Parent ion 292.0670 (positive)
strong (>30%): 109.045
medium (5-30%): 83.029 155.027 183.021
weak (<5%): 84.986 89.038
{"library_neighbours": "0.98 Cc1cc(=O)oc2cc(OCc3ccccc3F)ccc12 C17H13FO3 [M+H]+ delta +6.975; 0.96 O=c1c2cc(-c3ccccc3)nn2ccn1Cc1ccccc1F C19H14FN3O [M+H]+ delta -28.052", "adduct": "[M+H]+", "neutral_mass": "291.0590", "formula": "C12H10FN5OS", "diagnostic_ions": "109.045 = fluorobenzyl", "groups": "thioether; benzene ring; aryl fluoride", "smiles": "Cc1nn2c(SCc3cccc(F)c3)nnc2nc1O", "instrument": "Bruker timsTOF Pro 2", "collision_energy": "40 eV", "ccs": "161.9"}
